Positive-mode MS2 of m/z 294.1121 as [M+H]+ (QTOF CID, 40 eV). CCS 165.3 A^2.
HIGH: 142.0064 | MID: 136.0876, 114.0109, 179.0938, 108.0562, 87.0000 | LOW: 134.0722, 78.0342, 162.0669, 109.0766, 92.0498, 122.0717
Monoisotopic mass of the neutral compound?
293.1043
Can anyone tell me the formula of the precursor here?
C13H17ClN5O+
Which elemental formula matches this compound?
C13H16ClN5O
Give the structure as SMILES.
Cn1cc(Cl)cc1C(=O)N1CCCCC1c1nc[nH]n1
